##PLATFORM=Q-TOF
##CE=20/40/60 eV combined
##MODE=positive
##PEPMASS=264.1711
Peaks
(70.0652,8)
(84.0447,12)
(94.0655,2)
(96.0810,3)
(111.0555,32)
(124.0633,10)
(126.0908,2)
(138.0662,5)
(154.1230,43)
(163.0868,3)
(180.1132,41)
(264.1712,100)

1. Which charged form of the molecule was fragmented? [M+H]+
2. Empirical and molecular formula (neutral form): C14H21N3O2
3. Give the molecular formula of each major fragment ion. 180.1132 C9H14N3O+; 154.1230 C9H16NO+; 111.0555 C5H7N2O+
4. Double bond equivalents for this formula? 6
5. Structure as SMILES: Cc1cc(O)nc(CN2CC(C)OC3(CCC3)C2)n1
